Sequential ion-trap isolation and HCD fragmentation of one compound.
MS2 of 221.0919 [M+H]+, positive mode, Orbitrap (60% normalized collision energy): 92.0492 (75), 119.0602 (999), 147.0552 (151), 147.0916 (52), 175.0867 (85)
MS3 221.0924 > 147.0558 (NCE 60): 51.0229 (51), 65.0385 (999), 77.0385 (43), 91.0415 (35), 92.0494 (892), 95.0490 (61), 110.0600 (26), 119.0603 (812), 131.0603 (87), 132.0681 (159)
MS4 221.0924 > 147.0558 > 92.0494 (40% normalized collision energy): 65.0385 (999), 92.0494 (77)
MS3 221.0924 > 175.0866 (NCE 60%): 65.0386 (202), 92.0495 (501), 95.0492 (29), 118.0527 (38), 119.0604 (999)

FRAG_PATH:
C11H13N2O3+ -(C3H6O2)-> C8H7N2O+ -(C2HNO)-> C6H6N+
C11H13N2O3+ -(CH2O2)-> C10H11N2O+
Anyone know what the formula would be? C11H12N2O3. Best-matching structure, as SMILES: OC(=O)Cn1c(=O)n(CC)c2ccccc21.
